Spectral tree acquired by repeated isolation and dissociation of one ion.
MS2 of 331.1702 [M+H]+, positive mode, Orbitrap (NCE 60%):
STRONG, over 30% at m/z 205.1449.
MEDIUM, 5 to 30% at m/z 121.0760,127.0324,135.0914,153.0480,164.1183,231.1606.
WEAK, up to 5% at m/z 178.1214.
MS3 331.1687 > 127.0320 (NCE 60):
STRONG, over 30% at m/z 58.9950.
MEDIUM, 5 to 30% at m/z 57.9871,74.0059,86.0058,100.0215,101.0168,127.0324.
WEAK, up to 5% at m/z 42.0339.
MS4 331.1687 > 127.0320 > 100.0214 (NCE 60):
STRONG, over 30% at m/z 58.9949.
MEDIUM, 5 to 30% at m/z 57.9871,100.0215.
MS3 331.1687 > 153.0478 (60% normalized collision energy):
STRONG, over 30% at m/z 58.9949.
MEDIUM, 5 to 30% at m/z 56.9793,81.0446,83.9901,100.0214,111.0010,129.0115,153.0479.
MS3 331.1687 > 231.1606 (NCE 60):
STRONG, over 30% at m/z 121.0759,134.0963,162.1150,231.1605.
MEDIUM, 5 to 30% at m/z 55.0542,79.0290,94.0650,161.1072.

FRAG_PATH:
C16H23N6S+ -(C11H16N4)-> C5H7N2S+ -(CHN)-> C4H6NS+
C16H23N6S+ -(C9H14N4)-> C7H9N2S+
C16H23N6S+ -(C3H4N2S)-> C13H19N4+
What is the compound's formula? C16H22N6S
Elucidated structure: Cc1nc(N2CCCC2)cc(N2CCN(c3nccs3)CC2)n1
